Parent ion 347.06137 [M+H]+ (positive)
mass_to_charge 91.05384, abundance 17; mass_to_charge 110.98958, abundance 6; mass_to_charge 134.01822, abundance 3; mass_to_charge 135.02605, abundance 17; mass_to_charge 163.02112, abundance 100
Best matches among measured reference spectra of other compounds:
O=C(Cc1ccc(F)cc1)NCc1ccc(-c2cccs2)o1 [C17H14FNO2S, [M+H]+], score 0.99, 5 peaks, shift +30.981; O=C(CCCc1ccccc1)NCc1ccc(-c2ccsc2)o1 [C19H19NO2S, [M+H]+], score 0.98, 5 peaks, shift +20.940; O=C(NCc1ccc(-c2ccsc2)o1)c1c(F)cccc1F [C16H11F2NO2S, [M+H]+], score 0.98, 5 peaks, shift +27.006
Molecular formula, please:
C17H15ClN2O2S
Notable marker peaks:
91.05384 = benzyl/tropylium
Resolved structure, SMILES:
c1cc(Cl)ccc1CNC(=O)NCc1ccc(-c2ccsc2)o1
Which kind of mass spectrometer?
Orbitrap ID-X
CE:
60% (normalized)
